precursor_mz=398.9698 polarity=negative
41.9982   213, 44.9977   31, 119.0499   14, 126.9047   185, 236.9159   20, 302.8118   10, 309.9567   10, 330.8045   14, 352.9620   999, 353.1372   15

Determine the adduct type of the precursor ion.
[M+HCOO]-
Q: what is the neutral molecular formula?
C9H11IN2O5
Fragmentation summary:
126.9047 I-, 41.9982 CNO-
Do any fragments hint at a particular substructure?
126.9047 = iodide; 41.9982 = cyanate
Any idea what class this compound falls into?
Pyrimidine nucleosides / Pyrimidine 2-deoxyribonucleosides
Putative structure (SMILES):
O=c1[nH]c(=O)n(C2CC(O)C(CO)O2)cc1I
What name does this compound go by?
idoxuridine
Instrument:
Orbitrap ID-X, MSn scans merged into one pseudo-MS2
CE:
merged NCE 15/20/40/60
